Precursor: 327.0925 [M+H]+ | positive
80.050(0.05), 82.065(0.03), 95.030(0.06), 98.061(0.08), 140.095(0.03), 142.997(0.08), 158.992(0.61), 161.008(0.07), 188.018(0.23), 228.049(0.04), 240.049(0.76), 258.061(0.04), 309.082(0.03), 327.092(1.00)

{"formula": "C13H15FN4O3S", "fragments": "240.049 C11H11FNO2S+; 188.018 C7H7FNO2S+; 158.992 C6H4FO2S+", "groups": "alcohol; sulfonamide; benzene ring; pyrrolidine; aryl fluoride", "smiles": "O=S(=O)(c1ccc(F)cc1)N1CCC(O)(Cn2ccnn2)C1", "instrument": "Bruker timsTOF Pro 2", "collision_energy": "20 eV", "ccs": "171.3"}
